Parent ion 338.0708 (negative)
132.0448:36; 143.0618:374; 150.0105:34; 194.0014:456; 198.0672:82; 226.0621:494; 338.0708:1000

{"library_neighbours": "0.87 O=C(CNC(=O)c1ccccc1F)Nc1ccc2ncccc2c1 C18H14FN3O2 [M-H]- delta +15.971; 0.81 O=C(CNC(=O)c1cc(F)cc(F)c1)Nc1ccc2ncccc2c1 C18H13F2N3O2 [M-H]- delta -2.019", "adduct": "[M-H]-", "neutral_mass": "339.0775", "formula": "C18H14ClN3O2", "fragments": "226.0621 C12H8N3O2-; 194.0014 C9H5ClNO2-; 143.0618 C9H7N2-", "smiles": "O=C(CNC(=O)c1ccccc1Cl)Nc1ccc2ncccc2c1", "instrument": "Bruker timsTOF Pro 2", "collision_energy": "20 eV", "ccs": "185.1"}
